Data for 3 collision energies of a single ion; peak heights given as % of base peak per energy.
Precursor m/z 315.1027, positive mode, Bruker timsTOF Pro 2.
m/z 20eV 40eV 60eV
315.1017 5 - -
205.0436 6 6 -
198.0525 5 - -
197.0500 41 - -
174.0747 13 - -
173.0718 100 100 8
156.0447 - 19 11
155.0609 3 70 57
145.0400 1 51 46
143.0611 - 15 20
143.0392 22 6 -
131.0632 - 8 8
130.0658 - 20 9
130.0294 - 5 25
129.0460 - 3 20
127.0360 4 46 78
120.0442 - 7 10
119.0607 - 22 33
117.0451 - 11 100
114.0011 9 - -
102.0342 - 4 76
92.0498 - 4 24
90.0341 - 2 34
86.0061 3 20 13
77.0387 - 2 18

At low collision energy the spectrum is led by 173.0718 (C10H9N2O+); at high energy, 117.0451 (C7H5N2+) takes over.
{"adduct": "[M+H]+", "formula": "C14H14N6OS", "smiles": "c1cccc(NC(=O)CCSc2nnnn2C2CC2)c1C#N", "name": "N-(2-cyanophenyl)-3-[(1-cyclopropyl-1H-1,2,3,4-tetrazol-5-yl)sulfanyl]propanamide"}
